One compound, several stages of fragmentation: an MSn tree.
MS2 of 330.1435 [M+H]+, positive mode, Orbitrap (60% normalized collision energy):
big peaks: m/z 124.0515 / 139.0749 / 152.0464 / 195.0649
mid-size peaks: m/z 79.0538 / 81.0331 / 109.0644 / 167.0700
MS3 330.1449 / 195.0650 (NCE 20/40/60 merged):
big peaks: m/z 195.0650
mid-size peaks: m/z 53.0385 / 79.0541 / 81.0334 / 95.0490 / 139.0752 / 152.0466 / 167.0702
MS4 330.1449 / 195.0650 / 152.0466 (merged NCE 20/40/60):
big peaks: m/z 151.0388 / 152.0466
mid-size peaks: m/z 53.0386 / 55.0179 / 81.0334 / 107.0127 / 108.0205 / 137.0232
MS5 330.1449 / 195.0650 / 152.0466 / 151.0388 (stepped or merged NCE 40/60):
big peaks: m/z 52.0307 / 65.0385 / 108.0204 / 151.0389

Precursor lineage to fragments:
C17H20N3O4+, minus C7H9N3 gives C10H11O4+, minus C2H3O gives C8H8O3+, minus H gives C8H7O3+
1. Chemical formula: C17H19N3O4
2. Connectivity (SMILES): COc1cc(C(=O)NN=C(C)c2cccnc2)cc(OC)c1OC
